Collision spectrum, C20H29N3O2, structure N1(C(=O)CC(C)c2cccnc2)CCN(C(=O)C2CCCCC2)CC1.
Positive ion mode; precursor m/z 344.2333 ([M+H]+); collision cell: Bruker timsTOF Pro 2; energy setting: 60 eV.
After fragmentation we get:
masses = { 78.034, 83.086, 87.092, 92.050, 105.058, 106.066, 120.081, 148.076 };
heights = { 86, 184, 441, 110, 56, 999, 70, 184 };
